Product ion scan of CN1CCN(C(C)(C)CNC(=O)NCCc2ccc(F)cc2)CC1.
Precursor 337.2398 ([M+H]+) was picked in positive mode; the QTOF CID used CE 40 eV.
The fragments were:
237.141 / 0.23 = C13H18FN2O+
198.161 / 0.10 = C10H20N3O+
155.155 / 0.03 = C9H19N2+
123.061 / 0.31 = C8H8F+
103.054 / 0.06 = C8H7+
101.108 / 1.00 = C5H13N2+
99.092 / 0.06 = C5H11N2+
72.081 / 0.64 = C4H10N+
